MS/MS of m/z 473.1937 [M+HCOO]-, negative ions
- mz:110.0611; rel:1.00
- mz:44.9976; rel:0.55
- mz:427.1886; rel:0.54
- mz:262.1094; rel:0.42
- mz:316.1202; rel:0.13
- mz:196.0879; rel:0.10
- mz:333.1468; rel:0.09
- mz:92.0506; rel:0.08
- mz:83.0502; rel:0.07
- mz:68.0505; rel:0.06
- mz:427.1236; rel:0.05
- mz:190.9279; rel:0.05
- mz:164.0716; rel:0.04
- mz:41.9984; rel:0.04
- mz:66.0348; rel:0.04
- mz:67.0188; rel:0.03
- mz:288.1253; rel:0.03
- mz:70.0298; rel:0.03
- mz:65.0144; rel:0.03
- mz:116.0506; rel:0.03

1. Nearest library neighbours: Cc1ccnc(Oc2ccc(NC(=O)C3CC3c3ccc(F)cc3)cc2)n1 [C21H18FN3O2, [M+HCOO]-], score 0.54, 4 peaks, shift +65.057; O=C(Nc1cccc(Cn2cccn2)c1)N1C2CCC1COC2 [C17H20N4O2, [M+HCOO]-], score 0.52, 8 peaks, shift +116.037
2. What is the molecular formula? C24H24N6O2
3. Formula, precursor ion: C25H25N6O4-
4. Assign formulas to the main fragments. 427.1886 C24H23N6O2-; 333.1468 C18H17N6O-; 316.1202 C18H14N5O-; 262.1094 C15H12N5-; 110.0611 C6H8NO-
5. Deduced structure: n1c(-c2ccc(C)c(C)c2)cc2c3nnc(CCC(=O)NCc4ccc(C)o4)n3ccn12
6. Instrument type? Orbitrap ID-X, MSn scans merged into one pseudo-MS2
7. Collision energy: merged NCE 15/20/40/60
